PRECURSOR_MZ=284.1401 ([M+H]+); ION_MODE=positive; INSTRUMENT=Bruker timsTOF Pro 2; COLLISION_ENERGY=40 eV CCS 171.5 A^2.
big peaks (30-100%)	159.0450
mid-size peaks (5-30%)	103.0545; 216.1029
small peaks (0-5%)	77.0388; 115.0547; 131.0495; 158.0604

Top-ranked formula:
C16H17N3O2
Which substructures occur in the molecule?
amide; benzene ring; furan; imidazole
Elucidated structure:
n1(CC(C)NC(=O)c2oc3ccccc3c2C)ccnc1
What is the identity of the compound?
N-[1-(1H-imidazol-1-yl)propan-2-yl]-3-methyl-1-benzofuran-2-carboxamide
